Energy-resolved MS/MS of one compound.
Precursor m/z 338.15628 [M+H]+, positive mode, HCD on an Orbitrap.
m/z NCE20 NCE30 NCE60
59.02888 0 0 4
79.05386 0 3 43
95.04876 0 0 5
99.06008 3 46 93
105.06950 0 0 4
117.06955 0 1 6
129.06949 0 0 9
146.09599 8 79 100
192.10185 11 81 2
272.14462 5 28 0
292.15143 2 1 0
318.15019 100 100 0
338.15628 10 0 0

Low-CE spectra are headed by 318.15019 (C18H21FNO3+); high-CE spectra are headed by 146.09599 (C10H12N+).
Q: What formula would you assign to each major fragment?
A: 318.15019 C18H21FNO3+, 272.14462 C17H19FNO+, 192.10185 C11H14NO2+, 146.09599 C10H12N+, 99.06008 C6H8F+, 79.05386 C6H7+
Q: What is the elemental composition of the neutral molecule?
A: C18H21F2NO3
Q: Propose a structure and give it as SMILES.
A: O=C(C1CCC(F)(F)CC1)N1CCC(C(=O)O)(c2ccccc2)C1
Q: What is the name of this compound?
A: 1-(4,4-difluorocyclohexanecarbonyl)-3-phenylpyrrolidine-3-carboxylic acid
